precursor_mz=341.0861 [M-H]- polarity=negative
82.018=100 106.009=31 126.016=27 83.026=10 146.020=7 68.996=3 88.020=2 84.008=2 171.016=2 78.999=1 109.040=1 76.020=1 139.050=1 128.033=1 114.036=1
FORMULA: C14H13F3N4O3
FRAGMENTS: 126.016 C6H2F2N-; 106.009 C6HFN-; 83.026 C3H3N2O-
SMILES: O=C(NC1COCC1Oc1cn[nH]c1)c1ccc(C(F)(F)F)cn1
NAME: N-[(3S,4S)-4-(1H-pyrazol-4-yloxy)oxolan-3-yl]-5-(trifluoromethyl)pyridine-2-carboxamide
INSTRUMENT: Bruker timsTOF Pro 2
COLLISION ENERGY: 60 eV
CCS: 173.0
